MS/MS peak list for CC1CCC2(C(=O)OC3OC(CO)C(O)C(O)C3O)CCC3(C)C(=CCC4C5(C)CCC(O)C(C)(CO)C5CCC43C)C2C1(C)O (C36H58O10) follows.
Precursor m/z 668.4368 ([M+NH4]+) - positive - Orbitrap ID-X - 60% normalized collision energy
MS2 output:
**above 30% of base peak** 201.1640 [C15H21+] 189.1638 [C14H21+] 187.1482 [C14H19+] 173.1324 [C13H17+] 161.1324 [C12H17+] 159.1167 [C12H15+] 149.1322 [C11H17+] 147.1167 [C11H15+] 145.1011 [C11H13+] 133.1010 [C10H13+] 131.0855 [C10H11+] 121.1009 [C9H13+] 119.0853 [C9H11+] 107.0853 [C8H11+] 105.0696 [C8H9+] 95.0853 [C7H11+] 93.0696 [C7H9+] 81.0696 [C6H9+]
**5-30%** 109.1010 [C8H13+] 91.0540 [C7H7+]
